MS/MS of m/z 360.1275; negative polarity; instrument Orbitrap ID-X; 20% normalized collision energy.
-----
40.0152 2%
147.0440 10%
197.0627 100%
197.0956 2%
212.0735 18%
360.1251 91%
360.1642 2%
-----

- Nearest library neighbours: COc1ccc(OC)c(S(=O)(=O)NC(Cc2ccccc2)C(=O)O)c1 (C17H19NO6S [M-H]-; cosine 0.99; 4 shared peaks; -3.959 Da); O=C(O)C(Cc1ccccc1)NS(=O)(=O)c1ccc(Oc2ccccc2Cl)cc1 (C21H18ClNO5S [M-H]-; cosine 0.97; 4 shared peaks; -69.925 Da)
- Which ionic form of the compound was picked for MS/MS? [M-H]-
- Proposed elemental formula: C19H23NO4S
- Best-matching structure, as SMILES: CC(C)(C)c1ccc(S(=O)(=O)NC(Cc2ccccc2)C(=O)O)cc1
